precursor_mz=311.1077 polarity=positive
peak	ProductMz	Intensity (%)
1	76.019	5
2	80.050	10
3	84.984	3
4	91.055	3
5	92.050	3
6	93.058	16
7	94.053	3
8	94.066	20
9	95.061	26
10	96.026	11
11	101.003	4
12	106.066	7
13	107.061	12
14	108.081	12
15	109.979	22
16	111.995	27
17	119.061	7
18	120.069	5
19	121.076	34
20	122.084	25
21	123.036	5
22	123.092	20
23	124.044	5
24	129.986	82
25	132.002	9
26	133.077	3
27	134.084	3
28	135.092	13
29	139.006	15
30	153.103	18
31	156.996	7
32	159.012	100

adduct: [M+H]+
formula: C14H16ClFN4O
precursor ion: C14H17ClFN4O+
fragments: 159.012 C6H5ClFN2+, 129.986 C5H2ClFN+, 121.076 C7H9N2+
groups: pyridine, pyrazole, aryl fluoride, aryl chloride
smiles: Cn1cc(C2OCCC2CNc2ncc(Cl)cc2F)cn1
name: rac-5-chloro-3-fluoro-N-{[(2R,3S)-2-(1-methyl-1H-pyrazol-4-yl)oxolan-3-yl]methyl}pyridin-2-amine
instrument: Bruker timsTOF Pro 2
collision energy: 60 eV
ccs: 166.7
